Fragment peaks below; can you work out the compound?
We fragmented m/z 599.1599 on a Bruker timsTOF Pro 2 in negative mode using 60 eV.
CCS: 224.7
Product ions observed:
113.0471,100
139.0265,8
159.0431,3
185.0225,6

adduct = [2M-H]-
neutral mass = 300.0834
precursor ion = C24H21F6N8O4-
fragments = 159.0431 C8H6F3-, 139.0265 C4H3N4O2-, 113.0471 C3H5N4O-
formula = C12H11F3N4O2
rdbe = 8
groups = amide, benzene ring, trifluoromethyl
smiles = O=C(Cc1ccc(C(F)(F)F)cc1)NCc1n[nH]c(=O)[nH]1
